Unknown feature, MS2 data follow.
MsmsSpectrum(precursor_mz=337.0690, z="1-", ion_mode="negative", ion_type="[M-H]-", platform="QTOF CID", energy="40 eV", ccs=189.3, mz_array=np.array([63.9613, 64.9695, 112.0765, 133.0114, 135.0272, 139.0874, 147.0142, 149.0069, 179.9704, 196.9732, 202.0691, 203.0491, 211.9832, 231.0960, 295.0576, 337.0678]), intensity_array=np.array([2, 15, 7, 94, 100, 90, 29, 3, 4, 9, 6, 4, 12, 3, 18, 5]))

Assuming [M-H]-, subtracting the adduct gives 337.0690 + 1.0073 = 338.0763 Da for the neutral.
We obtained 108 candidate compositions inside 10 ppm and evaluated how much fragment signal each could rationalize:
C7H11F5N6O4 +0.2 ppm, 85%
C13H12F2N6OS +0.4 ppm, 88%
C15H18N2O3S2 +1.2 ppm, 92%
C12H19FN2O4S2 -2.2 ppm, 85%
C10H19ClN6OS2 +3.7 ppm, 90%
Taking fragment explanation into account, C15H18N2O3S2 ranks highest (+1.2 ppm; RDBE 8).
Working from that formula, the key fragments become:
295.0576 C13H15N2O2S2-, loss of ketene (C2H2O)
211.9832 C8H6NO2S2-, loss of C7H11NO
196.9732 C8H5O2S2-, loss of C7H12N2O
139.0874 C7H11N2O-, loss of C8H6O2S2
135.0272 C8H7S-, loss of C7H10N2O3S
133.0114 C8H5S-, loss of C7H12N2O3S
64.9695 HO2S-, loss of C15H16N2OS
Putative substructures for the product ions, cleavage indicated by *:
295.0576 *N1CCC(CNS(=O)(=O)c2csc3ccccc23)C1
211.9832 *NS(=O)(=O)c1csc2ccccc12
196.9732 *S(=O)(=O)c1csc2ccccc12
139.0874 *NCC1CCN(C(C)=O)C1
Hence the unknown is CC(=O)N1CCC(CNS(=O)(=O)c2csc3ccccc23)C1, corresponding to C15H18N2O3S2.
